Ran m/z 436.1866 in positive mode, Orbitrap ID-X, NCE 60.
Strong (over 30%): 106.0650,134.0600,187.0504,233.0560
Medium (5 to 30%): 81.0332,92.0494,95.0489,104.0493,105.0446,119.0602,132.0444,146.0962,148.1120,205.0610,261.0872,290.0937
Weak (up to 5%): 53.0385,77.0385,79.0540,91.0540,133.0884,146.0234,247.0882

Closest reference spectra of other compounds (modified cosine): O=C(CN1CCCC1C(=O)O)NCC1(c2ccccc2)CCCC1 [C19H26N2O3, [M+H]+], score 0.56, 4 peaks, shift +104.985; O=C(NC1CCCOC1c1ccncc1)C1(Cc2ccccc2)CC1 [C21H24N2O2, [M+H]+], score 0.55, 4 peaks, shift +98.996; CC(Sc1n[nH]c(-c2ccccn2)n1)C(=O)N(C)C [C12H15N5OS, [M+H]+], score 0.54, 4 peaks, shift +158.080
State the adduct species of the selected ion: [M+H]+
Formula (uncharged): C24H25N3O5
What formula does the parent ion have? C24H26N3O5+
Q: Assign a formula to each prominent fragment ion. 233.0560 C11H9N2O4+, 205.0610 C10H9N2O3+, 187.0504 C10H7N2O2+, 134.0600 C8H8NO+, 106.0650 C7H8N+
What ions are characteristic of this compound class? 91.0540 = benzyl/tropylium
Key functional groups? ester; amide; benzene ring
Identify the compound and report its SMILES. CCOC(=O)c1nn(-c2ccccc2)c(=O)cc1OCC(=O)Nc1ccc(C(C)C)cc1
